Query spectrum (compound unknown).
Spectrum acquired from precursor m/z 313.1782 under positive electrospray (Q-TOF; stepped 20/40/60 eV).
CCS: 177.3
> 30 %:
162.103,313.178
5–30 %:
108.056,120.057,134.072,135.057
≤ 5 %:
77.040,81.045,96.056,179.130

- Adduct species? [M+H]+
- Neutral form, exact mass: 312.1699
- Looking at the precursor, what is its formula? C16H21N6O+
- Interpret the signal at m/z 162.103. C9H12N3+
- The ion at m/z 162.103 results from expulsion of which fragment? C7H9N3O
- Molecular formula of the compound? C16H20N6O
- Number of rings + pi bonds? 10
- Predicted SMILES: O=C(NCC1CCCN1c1cccnn1)c1cc(C2CC2)[nH]n1
